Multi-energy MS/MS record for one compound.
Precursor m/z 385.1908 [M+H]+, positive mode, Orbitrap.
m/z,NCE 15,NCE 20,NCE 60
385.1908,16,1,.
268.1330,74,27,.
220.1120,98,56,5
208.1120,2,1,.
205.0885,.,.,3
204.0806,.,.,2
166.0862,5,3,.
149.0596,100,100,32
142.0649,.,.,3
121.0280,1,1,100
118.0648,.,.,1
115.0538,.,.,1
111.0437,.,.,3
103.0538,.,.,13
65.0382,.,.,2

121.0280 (C7H5O2+) becomes the base peak at high energy, while 149.0596 (C9H9O2+) holds that role at low energy.
1. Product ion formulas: 268.1330 C17H18NO2+; 220.1120 C16H14N+; 149.0596 C9H9O2+; 121.0280 C7H5O2+; 103.0538 C8H7+
2. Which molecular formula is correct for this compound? C25H24N2O2
3. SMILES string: CCOc1ccc(C(=O)NCC(c2ccccc2)c2c[nH]c3ccccc23)cc1
